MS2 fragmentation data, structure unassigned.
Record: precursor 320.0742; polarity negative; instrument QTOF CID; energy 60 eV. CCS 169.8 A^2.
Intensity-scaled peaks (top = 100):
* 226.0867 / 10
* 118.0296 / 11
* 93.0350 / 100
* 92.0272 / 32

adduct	[M-H]-
neutral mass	321.0813
precursor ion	C16H12F2NO4-
fragments	226.0867 C14H12NO2-, 118.0296 C7H4NO-, 93.0350 C6H5O-, 92.0272 C6H4O-
formula	C16H13F2NO4
rdbe	10
groups	carboxylic acid; amide; benzene ring
smiles	O=C(O)c1cccc(CNC(=O)c2cccc(OC(F)F)c2)c1
